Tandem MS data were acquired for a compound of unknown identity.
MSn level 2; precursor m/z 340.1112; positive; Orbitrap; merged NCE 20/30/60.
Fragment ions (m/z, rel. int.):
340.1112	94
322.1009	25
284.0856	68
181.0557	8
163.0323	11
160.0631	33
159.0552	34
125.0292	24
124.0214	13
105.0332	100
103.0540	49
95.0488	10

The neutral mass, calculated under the [M+H]+ assumption, is 340.1112 - 1.0073 = 339.1039 Da.
Entry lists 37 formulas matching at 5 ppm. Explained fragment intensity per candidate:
C18H17N3O2S -0.7 ppm, 100%
C9H19FN7O2PS -1.0 ppm, 100%
C11H14FN9OS +3.9 ppm, 93%
C15H18FN3O3S -4.0 ppm, 100%
Rather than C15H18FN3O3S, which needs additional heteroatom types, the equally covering C18H17N3O2S is selected (-0.7 ppm, RDBE 12).
Subformula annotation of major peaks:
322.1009 C18H16N3OS+, loss of water (H2O)
284.0856 C15H14N3OS+, loss of C3H4O
160.0631 C9H8N2O+, loss of C9H10NOS
159.0552 C9H7N2O+, loss of C9H11NOS
125.0292 C6H7NS+, loss of C12H11N2O2
124.0214 C6H6NS+, loss of C12H12N2O2
105.0332 C7H5O+, loss of C11H13N3OS
Name: N-(4-{[(5-PHENYL-1,3,4-OXADIAZOL-2-YL)METHYL]SULFANYL}PHENYL)PROPANAMIDE; Formula: C18H17N3O2S; SMILES: CCC(=O)Nc1ccc(SCc2nnc(-c3ccccc3)o2)cc1
